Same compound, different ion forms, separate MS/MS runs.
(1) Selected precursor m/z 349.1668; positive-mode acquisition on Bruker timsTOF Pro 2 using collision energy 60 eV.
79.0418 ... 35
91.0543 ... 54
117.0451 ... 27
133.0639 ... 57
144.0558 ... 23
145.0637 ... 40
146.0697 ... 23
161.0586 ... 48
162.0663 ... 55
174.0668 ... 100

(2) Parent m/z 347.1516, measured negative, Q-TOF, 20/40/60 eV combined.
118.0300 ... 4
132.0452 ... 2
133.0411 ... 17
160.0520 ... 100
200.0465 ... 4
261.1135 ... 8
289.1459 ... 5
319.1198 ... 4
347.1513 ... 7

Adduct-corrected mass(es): 348.1595 from 349.1668 as [M+H]+; 348.1589 from 347.1516 as [M-H]-.
1. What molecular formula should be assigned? C20H20N4O2
2. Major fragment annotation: from the [M-H]- precursor, 319.1198 C18H15N4O2-; 289.1459 C18H17N4-; 261.1135 C16H13N4-; 160.0520 C8H6N3O-; 118.0300 C7H4NO-
3. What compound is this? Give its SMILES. O=C(COc1cccc(-n2cncn2)c1)NC1(c2ccccc2)CCC1
4. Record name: N-(1-phenylcyclobutyl)-2-[3-(1H-1,2,4-triazol-1-yl)phenoxy]acetamide
